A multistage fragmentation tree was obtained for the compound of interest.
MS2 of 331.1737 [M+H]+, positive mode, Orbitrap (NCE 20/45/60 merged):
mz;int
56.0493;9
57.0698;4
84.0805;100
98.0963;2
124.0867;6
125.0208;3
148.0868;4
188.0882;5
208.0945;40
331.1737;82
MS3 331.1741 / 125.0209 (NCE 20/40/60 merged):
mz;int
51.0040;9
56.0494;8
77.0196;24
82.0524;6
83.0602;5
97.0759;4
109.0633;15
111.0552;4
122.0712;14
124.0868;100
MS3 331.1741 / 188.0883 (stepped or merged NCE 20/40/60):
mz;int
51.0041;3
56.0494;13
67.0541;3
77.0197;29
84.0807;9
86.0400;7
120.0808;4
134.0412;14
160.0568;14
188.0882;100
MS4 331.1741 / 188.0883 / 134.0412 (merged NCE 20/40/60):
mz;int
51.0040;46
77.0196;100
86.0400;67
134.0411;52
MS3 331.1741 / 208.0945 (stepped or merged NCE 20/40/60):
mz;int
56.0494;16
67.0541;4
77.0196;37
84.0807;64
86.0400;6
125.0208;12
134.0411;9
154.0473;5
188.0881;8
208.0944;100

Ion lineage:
C15H22F3N4O+, minus C11H18N4 gives C4H4F3O+
C15H22F3N4O+, minus C6H10FN3 gives C9H12F2NO+, minus C4H6 gives C5H6F2NO+
C15H22F3N4O+, minus C6H9N3 gives C9H13F3NO+
Formula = C15H21F3N4O
Smiles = Cc1cnc(N(C)C2CCCN(C(=O)CCC(F)(F)F)C2)nc1
Name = 4,4,4-trifluoro-1-{3-[methyl(5-methylpyrimidin-2-yl)amino]piperidin-1-yl}butan-1-one
